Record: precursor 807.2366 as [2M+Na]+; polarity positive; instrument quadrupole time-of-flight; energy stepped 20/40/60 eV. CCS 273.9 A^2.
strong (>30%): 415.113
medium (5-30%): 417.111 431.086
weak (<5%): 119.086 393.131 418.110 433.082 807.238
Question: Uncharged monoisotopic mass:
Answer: 392.1228
Question: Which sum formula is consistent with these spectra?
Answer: C19H24N2O3S2
Question: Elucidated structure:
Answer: Cc1ccc(S(=O)(=O)N2CCCCC2)cc1NC(=O)CCc1ccsc1
